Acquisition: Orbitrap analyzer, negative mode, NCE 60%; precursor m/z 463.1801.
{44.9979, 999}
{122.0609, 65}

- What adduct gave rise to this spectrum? [M+HCOO]-
- Candidate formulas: C21H24F2N4O3 (+0.6 ppm), C11H31ClN10OS2 (+1.6 ppm), C9H24F6N10S (+2.1 ppm), C18H31ClF4N2S (-3.3 ppm), C17H33Cl2FN2O4 (+4.2 ppm); 73 CHNOPSFCl formulas within 5 ppm
- Write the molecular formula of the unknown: C21H24F2N4O3
- Major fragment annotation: 122.0609 C7H8NO-
- In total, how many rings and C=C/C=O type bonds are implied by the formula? 11
- Structural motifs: lactam, urea, benzene ring, aryl fluoride
- Tentative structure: O=C(NCc1noc2c1CCCC2)NC1CCCN(Cc2ccc(F)cc2F)C1=O
